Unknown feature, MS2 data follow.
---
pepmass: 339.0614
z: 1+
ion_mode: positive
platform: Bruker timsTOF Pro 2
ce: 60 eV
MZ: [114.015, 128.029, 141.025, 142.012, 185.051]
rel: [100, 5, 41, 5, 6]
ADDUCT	[M+H]+
FORMULA	C15H12F2N2O3S
SMILES	O=C(c1ncc(F)cc1F)N1CCS(=O)(=O)c2ccccc2C1
